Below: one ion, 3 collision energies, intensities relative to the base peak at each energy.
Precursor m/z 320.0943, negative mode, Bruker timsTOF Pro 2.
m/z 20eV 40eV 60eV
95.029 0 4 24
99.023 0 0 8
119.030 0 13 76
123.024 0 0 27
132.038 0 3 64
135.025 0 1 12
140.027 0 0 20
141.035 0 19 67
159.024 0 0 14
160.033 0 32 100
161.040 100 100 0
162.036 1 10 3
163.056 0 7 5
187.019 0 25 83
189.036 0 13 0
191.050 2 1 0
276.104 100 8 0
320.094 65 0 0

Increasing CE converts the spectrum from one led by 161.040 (C10H6FO-) to one led by 160.033 (C10H5FO-).
- Adduct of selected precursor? [M-H]-
- Assign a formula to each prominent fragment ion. 276.104 C15H15FNO3-; 189.036 C11H6FO2-; 161.040 C10H6FO-; 160.033 C10H5FO-; 141.035 C10H5O-; 132.038 C9H5F-; 123.024 C10H3-; 95.029 C6H4F-
- what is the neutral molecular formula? C16H16FNO5
- Name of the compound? 2-{[5-(4-fluorophenyl)furan-2-yl]formamido}-4-methoxybutanoic acid
- Output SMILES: COCCC(NC(=O)c1ccc(-c2ccc(F)cc2)o1)C(=O)O
